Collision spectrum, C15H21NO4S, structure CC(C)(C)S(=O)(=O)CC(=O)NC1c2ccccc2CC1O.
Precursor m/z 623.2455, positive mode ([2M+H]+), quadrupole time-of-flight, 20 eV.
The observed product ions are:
124.0069 20 C2H6NO3S+
180.0690 26 C6H14NO3S+
182.0646 3 C9H12NOS+
295.1014 3 C15H19O4S+
312.1268 100 C15H22NO4S+
Collision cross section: 236.4
